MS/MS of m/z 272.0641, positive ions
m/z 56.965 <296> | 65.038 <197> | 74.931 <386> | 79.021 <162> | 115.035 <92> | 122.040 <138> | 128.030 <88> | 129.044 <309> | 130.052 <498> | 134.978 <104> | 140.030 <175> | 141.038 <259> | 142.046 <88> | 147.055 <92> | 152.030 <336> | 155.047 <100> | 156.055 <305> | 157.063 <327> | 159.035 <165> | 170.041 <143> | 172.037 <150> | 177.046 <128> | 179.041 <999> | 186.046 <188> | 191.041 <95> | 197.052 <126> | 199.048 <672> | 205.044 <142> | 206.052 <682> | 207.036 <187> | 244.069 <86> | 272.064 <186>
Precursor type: [M+H]+. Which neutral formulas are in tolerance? C11H8F3N3O2 (-0.1 ppm), C10H19Cl2NOS (+1.4 ppm), C6H14FN5O2S2 (-1.7 ppm), C9H19ClNO2PS (+2.1 ppm), C8H15ClFN3O2S (+3.9 ppm); 18 CHNOPSFCl formulas within 5 ppm. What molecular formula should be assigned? C11H8F3N3O2. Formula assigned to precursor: C11H9F3N3O2+. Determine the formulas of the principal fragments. 206.052 C10H6F2N3+; 205.044 C10H5F2N3+; 186.046 C10H5FN3+; 157.063 C9H7N3+; 156.055 C9H6N3+. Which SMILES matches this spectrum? O=C(O)c1cnn2c(C(F)(F)F)cc(C3CC3)nc12. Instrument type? Orbitrap ID-X. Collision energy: 60% (normalized).
